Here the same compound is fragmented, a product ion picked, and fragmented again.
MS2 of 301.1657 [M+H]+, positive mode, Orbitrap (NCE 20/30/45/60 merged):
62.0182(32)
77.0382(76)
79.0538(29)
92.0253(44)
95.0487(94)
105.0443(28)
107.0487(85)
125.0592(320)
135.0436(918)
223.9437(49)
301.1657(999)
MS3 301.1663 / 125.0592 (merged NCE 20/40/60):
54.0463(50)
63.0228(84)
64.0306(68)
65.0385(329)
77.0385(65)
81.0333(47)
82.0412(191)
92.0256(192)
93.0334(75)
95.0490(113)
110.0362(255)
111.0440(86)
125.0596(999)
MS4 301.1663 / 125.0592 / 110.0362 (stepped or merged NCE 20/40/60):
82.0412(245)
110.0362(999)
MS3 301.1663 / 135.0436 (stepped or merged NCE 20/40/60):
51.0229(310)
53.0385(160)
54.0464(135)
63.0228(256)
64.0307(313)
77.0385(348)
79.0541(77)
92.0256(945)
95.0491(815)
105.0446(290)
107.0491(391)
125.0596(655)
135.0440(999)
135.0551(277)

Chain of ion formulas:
C16H21N4O2+, minus C8H14N4 gives C8H7O2+
{"formula": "C16H20N4O2", "name": "7-(3-METHOXYBENZOYL)-3-(PROPAN-2-YL)-5H,6H,7H,8H-[1,2,4]TRIAZOLO[4,3-A]PYRAZINE", "smiles": "COc1cccc(C(=O)N2CCn3c(nnc3C(C)C)C2)c1"}
